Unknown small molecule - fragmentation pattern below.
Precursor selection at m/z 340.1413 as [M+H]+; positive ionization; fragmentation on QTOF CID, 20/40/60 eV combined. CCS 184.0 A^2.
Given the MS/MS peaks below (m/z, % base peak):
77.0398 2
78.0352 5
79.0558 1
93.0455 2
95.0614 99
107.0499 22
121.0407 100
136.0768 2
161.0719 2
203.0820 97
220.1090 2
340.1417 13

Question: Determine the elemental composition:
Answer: C17H17N5O3
Question: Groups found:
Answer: methoxy; urea; benzene ring; pyridine
Question: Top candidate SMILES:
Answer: COc1ccccc1C(NC(=O)Nc1ccncc1)c1noc(C)n1
